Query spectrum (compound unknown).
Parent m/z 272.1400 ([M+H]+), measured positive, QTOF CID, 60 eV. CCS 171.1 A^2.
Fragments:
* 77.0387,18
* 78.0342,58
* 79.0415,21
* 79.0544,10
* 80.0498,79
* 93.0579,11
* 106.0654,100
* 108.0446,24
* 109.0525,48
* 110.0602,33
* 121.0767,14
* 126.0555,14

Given [M+H]+, one obtains M = 272.1400 - 1.0073 = 271.1327 Da.
Of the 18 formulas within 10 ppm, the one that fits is C15H17N3O2 (+2.4 ppm, RDBE 9).
Given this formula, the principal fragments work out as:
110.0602 C6H8NO+, loss of C9H10N2O
109.0525 C6H7NO+, loss of C9H11N2O
108.0446 C6H6NO+, loss of C9H12N2O
106.0654 C7H8N+, loss of C8H10N2O2
80.0498 C5H6N+, loss of C10H12N2O2
79.0415 C5H5N+, loss of C10H13N2O2
78.0342 C5H4N+, loss of C10H14N2O2
The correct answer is N,1-dimethyl-2-oxo-N-[1-(pyridin-3-yl)ethyl]-1,2-dihydropyridine-4-carboxamide, C15H17N3O2, SMILES CC(c1cccnc1)N(C)C(=O)c1ccn(C)c(=O)c1.
